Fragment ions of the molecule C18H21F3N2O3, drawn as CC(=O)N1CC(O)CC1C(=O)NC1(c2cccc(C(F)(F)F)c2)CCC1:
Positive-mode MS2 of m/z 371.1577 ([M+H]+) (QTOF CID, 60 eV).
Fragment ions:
199.0734 | 3 "C11H10F3+"; 184.0499 | 2 "C10H7F3+"; 179.0669 | 13 "C11H9F2+";
177.0517 | 5; 171.0420 | 14 "C9H6F3+"; 164.0436 | 19 "C10H6F2+";
159.0419 | 54 "C8H6F3+"; 151.0356 | 16 "C9H5F2+"; 133.0453 | 3;
130.0777 | 12 "C10H10+"; 129.0701 | 9 "C10H9+"; 128.0670 | 9;
115.0542 | 6; 109.0450 | 8 "C7H6F+"; 86.0605 | 100 "C4H8NO+";
68.0501 | 14 "C4H6N+"
